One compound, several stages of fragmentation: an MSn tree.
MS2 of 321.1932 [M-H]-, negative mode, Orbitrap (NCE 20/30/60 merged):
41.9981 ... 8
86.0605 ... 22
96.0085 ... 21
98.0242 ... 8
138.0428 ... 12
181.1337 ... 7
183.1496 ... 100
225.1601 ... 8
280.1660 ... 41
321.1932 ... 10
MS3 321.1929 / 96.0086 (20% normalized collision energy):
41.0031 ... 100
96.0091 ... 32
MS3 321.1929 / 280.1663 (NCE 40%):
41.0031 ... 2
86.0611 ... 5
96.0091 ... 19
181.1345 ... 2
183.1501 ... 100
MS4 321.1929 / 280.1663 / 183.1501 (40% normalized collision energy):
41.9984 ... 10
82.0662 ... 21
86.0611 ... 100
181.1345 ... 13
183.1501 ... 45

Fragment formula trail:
C16H25N4O3-, minus C2H3N gives C14H22N3O3-, minus C4H3NO2 gives C10H19N2O-
formula: C16H26N4O3
smiles: Cc1noc(C)c1NC(=O)N1CCCC(CNC(=O)C(C)C)C1
